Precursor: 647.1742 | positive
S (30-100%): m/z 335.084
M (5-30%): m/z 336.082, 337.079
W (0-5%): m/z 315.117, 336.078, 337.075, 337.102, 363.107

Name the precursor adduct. [2M+Na]+
Exact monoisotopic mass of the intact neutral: 312.0932
Give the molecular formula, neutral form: C17H16N2O2S
Instrument: Bruker timsTOF Pro 2
Collision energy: 20 eV
CCS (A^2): 238.5
